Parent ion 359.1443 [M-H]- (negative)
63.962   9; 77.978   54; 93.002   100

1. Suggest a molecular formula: C19H24N2O3S
2. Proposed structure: CS(=O)(=O)CCNC(=O)N1CCC(c2cccc3ccccc23)CC1
3. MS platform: Bruker timsTOF Pro 2
4. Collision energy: 60 eV
5. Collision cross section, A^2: 194.7
